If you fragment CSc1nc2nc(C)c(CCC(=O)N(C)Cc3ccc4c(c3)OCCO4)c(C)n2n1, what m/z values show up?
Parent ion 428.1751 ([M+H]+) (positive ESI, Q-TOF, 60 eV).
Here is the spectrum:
peak_mz = 121.0653 123.0449 149.0603 161.0823 175.0987 207.0710 221.0861 249.0818
abundance = 0.10 0.12 1.00 0.22 0.17 0.37 0.10 0.13
